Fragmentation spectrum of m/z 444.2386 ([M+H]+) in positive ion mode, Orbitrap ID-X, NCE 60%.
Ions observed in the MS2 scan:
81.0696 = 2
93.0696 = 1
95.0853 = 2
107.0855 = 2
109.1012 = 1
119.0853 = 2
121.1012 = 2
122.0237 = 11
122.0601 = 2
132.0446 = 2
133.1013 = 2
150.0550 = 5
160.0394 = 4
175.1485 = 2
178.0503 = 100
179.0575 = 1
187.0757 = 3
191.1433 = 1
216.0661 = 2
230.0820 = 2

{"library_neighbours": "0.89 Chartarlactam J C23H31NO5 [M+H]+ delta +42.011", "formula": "C25H33NO6", "fragments": "178.0503 C9H8NO3+, 160.0394 C9H6NO2+, 150.0550 C8H8NO2+, 122.0237 C6H4NO2+", "class": "Isoindoles", "smiles": "CC(=O)OC1CC2(C)C(CCC(C)C23Cc2c(O)cc4c(c2O3)CNC4=O)C(C)(C)C1O", "name": "Stachyin A"}
